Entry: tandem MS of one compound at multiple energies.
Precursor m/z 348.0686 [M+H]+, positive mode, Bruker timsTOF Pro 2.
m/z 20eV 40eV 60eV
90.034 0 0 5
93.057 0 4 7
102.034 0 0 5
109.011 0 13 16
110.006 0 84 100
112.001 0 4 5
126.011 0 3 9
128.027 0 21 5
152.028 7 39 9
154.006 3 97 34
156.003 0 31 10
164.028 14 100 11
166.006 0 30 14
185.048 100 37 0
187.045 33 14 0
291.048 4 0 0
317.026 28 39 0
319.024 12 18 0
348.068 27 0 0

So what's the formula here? C15H14ClN5OS. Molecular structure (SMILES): CNC(=O)c1ccc(NCc2nc(-c3cccs3)n[nH]2)cc1Cl.
